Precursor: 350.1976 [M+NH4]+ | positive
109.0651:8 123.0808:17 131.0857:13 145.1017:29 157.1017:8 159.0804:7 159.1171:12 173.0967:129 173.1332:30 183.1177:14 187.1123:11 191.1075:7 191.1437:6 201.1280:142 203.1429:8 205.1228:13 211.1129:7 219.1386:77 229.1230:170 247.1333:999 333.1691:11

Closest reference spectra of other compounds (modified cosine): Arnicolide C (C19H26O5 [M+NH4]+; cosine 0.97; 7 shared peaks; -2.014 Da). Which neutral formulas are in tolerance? C16H25FO6 (+0.8 ppm), C19H24O5 (+4.2 ppm), C13H17FN10 (+4.8 ppm); 23 CHNOPSFCl formulas within 5 ppm. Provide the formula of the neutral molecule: C19H24O5. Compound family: Lipids and lipid-like molecules > Prenol lipids > Terpene lactones. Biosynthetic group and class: Terpenoids / Sesquiterpenoids. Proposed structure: C=C(C)C(=O)OC1C2C(CC(C)C3C=CC(=O)C31C)OC(=O)C2C. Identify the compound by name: Arnicolide D. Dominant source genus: Arnica. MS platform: Orbitrap ID-X. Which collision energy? NCE 20%.
